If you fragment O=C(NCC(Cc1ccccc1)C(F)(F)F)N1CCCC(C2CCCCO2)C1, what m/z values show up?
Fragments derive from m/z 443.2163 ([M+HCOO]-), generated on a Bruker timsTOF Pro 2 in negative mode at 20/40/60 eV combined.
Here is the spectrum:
strong (>30%): 133.0446 [C9H6F-] 397.2110 [C21H28F3N2O2-]
medium (5-30%): 133.0485 243.1539 297.1490 337.1937
weak (<5%): 158.0608 [C10H8NO-] 397.0755
Ion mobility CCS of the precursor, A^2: 200.6
